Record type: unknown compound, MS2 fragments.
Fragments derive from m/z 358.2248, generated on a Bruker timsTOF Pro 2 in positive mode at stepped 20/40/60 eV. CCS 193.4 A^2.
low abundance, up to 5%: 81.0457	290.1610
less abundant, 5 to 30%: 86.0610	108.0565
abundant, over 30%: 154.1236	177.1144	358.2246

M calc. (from [M+H]+): 358.2248 - 1.0073 = 357.2175 Da
Filtering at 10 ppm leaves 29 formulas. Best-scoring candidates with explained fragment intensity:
C17H32N3O3P -1.7 ppm, 100%
C18H32ClN3O2 -2.2 ppm, 100%
C19H27N5O2 +2.9 ppm, 100%
C14H27F4N5O +6.6 ppm, 100%
Coverage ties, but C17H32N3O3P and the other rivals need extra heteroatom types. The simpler C19H27N5O2 is right (+2.9 ppm; RDBE 9).
Fragment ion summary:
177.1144 C9H13N4+, loss of C10H15NO2
154.1236 C9H16NO+, loss of C10H12N4O
86.0610 C4H8NO+, loss of C15H20N4O
81.0457 C4H5N2+, loss of C15H23N3O2
Pieces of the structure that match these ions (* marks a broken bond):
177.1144 *Nc1ccc2nnc(C(C)C)n2c1
154.1236 *C1COCCN1C1CCCC1
86.0610 *C1COCCN1*
Our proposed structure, CC(C)c1nnc2ccc(NC(=O)C3COCCN3C3CCCC3)cn12, matches the formula C19H27N5O2.
